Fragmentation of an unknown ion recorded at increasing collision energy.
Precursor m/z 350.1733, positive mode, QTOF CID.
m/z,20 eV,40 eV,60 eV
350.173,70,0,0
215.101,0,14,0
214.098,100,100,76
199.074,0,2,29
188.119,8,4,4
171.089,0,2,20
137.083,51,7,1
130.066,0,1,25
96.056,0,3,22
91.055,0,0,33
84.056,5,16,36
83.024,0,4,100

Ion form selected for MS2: [M+H]+. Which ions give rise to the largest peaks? 214.098 C12H12N3O+; 199.074 C9H7N6+; 137.083 C6H9N4+; 96.056 C4H6N3+; 91.055 C7H7+; 84.056 C3H6N3+. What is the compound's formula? C18H19N7O. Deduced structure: c1ccc(C)c(-c2cc(NC(=O)Nc3ccn(CCC#N)n3)n(C)n2)c1.
